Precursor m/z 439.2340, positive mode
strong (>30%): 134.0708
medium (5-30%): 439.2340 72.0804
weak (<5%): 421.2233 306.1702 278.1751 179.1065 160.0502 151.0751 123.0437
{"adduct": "[M+H]+", "neutral_mass": "438.2267", "formula": "C24H30N4O4", "fragments": "278.1751 C16H24NO3+, 134.0708 C7H8N3+, 72.0804 C4H10N+", "smiles": "CCCC(NC(=O)Cc1ccc(OCC)c(OCC)c1)C(=O)Nc1nc2ccccc2[nH]1", "name": "N-(1H-1,3-BENZODIAZOL-2-YL)-2-[2-(3,4-DIETHOXYPHENYL)ACETAMIDO]PENTANAMIDE", "instrument": "Orbitrap ID-X", "collision_energy": "stepped or merged NCE 20/30/60"}
